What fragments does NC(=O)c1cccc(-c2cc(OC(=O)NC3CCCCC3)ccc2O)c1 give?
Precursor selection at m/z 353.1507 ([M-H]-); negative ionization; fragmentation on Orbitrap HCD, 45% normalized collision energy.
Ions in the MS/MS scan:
41.9983(187) [CNO-];108.0215(27) [C6H4O2-];157.0657(23) [C11H9O-];172.0765(37) [C11H10NO-];173.0478(62) [C10H7NO2-]
174.0557(33) [C10H8NO2-];185.0604(49) [C12H9O2-];186.0557(46) [C11H8NO2-];200.0712(224) [C12H10NO2-];227.0580(1000) [C13H9NO3-]
228.0659(365) [C13H10NO3-]
